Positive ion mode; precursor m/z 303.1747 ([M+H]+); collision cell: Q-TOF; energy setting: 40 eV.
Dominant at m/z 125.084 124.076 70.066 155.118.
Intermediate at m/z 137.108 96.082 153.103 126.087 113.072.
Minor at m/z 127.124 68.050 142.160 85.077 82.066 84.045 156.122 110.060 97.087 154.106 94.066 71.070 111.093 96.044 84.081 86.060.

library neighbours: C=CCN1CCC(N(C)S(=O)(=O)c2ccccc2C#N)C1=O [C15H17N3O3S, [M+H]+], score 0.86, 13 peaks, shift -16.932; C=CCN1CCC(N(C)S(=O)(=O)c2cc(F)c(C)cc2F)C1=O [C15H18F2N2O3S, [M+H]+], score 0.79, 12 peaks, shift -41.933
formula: C14H26N2O3S
fragments: 155.118 C8H15N2O+; 153.103 C8H13N2O+; 137.108 C8H13N2+; 125.084 C7H11NO+; 124.076 C7H10NO+; 113.072 C5H9N2O+; 96.082 C6H10N+; 70.066 C4H8N+
smiles: C=CCN1CCC(N(C)S(=O)(=O)CCC(C)(C)C)C1=O
